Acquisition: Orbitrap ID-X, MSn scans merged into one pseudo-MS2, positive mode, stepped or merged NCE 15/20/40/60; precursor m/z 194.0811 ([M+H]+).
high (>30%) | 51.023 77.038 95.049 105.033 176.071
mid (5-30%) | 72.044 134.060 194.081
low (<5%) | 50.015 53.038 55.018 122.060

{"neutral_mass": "193.0739", "precursor_ion": "C10H12NO3+", "fragments": "176.071 C10H10NO2+, 134.060 C8H8NO+, 105.033 C7H5O+, 77.038 C6H5+, 72.044 C3H6NO+, 55.018 C3H3O+", "neutral_losses": "H2O (water) to 176.071; C2H4O2 (acetic acid) to 134.060", "diagnostic_ions": "105.033 = benzoyl, 77.038 = phenyl", "formula": "C10H11NO3", "rdbe": "6", "class": "Benzenoids / Benzene and substituted derivatives", "groups": "carboxylic acid; amide; benzene ring", "smiles": "O=C(O)CCNC(=O)c1ccccc1", "name": "Betamipron"}
